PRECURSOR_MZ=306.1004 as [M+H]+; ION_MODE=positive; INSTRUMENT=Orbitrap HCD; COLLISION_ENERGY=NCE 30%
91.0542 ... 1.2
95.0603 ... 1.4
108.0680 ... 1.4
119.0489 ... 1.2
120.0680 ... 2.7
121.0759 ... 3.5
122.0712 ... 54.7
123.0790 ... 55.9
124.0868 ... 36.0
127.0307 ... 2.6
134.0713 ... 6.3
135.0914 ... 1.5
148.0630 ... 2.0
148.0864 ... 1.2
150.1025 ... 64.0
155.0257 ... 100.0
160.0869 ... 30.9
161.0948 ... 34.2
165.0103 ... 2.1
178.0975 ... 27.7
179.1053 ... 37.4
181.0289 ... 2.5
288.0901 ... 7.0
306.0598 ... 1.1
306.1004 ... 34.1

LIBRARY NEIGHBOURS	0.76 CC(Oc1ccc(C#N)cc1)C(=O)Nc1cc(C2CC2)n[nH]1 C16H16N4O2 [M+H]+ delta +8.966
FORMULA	C15H16ClN3O2
FRAGMENTS	155.0257 C8H8ClO+, 150.1025 C8H12N3+, 123.0790 C6H9N3+
GROUPS	amide, benzene ring, pyrimidine, aryl chloride
SMILES	Cc1cc(CNC(=O)C(C)Oc2cccc(Cl)c2)ncn1
